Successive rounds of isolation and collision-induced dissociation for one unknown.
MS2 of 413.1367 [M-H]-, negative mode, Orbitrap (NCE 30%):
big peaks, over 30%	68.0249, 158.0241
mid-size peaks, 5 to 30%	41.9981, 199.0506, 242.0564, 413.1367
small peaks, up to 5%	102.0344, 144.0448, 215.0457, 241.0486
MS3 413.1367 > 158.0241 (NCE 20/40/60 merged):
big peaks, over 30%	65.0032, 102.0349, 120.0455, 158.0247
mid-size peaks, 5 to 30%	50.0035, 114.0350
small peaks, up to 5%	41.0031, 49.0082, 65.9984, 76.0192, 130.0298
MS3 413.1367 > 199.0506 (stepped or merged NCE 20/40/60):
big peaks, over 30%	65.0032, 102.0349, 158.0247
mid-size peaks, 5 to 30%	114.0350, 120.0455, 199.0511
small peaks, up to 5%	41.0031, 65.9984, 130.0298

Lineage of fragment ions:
C22H17N6O3- -(C11H10N4O)-> C11H7N2O2-
{"formula": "C22H18N6O3", "smiles": "Cc1noc2nc(-c3ccco3)cc(C(=O)NCc3ccccc3Cn3cncn3)c12"}
